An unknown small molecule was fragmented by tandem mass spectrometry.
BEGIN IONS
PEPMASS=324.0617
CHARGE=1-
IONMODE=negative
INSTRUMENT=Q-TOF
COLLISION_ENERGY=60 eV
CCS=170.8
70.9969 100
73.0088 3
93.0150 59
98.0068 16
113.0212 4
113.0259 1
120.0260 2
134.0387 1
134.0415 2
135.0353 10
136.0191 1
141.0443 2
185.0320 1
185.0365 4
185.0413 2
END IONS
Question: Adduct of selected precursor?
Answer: [M-H]-
Question: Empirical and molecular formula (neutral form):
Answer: C14H13F2N3O2S
Question: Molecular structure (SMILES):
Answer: Cc1ncsc1C(=O)NCCNC(=O)c1ccc(F)cc1F
Question: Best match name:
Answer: 2,4-difluoro-N-{2-[(4-methyl-1,3-thiazol-5-yl)formamido]ethyl}benzamide
